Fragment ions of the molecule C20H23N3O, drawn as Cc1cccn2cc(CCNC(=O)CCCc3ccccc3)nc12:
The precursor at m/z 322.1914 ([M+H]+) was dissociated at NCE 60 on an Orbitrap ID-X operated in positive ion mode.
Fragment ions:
high (over 30%): m/z 159.0915
mid (5 to 30%): m/z 91.0539 147.0915 176.1183
low (up to 5%): m/z 129.0696
